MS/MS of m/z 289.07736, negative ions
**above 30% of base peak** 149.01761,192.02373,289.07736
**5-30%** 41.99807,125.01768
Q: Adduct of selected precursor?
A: [M-H]-
Q: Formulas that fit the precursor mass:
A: C9H17ClF2N2O4 (+0.5 ppm), C8H17F2N2O5P (+1.1 ppm), C7H13F3N4O5 (+2.9 ppm), C13H14N4O2S (+3.1 ppm), C10H13ClF2N6 (-4.1 ppm); 25 CHNOPSFCl formulas within 5 ppm
Q: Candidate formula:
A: C13H14N4O2S
Q: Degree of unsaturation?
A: 9
Q: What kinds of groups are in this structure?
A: amide; pyrrolidine; thiophene; pyrazole
Q: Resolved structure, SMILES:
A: NC(=O)C1CCN(C(=O)c2cc(-c3cccs3)[nH]n2)C1
Q: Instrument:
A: Orbitrap ID-X
Q: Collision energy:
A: NCE 30%
